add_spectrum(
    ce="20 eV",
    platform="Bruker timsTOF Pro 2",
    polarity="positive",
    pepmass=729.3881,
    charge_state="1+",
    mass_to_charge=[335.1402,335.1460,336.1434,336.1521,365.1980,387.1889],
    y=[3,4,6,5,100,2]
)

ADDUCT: [2M+H]+
FORMULA: C21H24N4O2
FRAGMENTS: 365.1980 C21H25N4O2+
RDBE: 12
